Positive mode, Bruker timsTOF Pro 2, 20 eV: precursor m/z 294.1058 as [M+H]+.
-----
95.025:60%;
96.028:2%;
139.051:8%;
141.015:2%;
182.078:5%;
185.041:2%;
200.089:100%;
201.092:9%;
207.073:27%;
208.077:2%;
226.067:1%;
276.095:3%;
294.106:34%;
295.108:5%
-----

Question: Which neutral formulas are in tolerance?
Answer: C14H13F2N3O2 (+3.2 ppm), C6H18ClF2N7S (-5.4 ppm), C9H19F3NO4P (-6.3 ppm), C16H20ClNS (-6.7 ppm); 32 CHNOPSFCl formulas within 10 ppm
Question: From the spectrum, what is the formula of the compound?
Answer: C14H13F2N3O2
Question: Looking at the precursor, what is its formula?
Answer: C14H14F2N3O2+
Question: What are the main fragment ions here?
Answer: 200.089 C10H12F2NO+, 182.078 C10H10F2N+, 139.051 C6H7N2O2+
Question: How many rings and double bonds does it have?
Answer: 9
Question: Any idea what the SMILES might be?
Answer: O=C(c1cn[nH]c1)N1CCOC(c2ccc(F)c(F)c2)C1
